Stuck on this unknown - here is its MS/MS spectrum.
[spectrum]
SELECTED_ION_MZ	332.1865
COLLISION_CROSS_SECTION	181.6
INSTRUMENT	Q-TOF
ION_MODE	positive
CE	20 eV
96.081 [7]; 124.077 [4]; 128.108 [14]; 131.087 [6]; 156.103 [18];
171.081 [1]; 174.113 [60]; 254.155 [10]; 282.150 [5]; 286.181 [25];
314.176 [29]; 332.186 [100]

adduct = [M+H]+
formula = C19H25NO4
smiles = COCC1(C(=O)O)CCCN(C(=O)Cc2ccc3c(c2)CCC3)C1
